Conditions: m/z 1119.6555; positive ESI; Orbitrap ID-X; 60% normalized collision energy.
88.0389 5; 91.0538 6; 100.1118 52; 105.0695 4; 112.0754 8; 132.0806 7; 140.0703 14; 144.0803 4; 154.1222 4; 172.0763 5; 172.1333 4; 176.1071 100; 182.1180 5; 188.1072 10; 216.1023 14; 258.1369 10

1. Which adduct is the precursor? [M+H]+
2. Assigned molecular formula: C60H90N6O14
3. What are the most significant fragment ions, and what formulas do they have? 176.1071 C11H14NO+, 132.0806 C9H10N+, 91.0538 C7H7+
4. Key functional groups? lactone; lactam; aniline nitrogen; benzene ring; morpholine
5. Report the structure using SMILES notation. CC(C)CC1C(=O)OC(Cc2ccc(N3CCOCC3)cc2)C(=O)N(C)C(CC(C)C)C(=O)OC(C)C(=O)N(C)C(CC(C)C)C(=O)OC(Cc2ccc(N3CCOCC3)cc2)C(=O)N(C)C(CC(C)C)C(=O)OC(C)C(=O)N1C
6. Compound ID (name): Emodepside
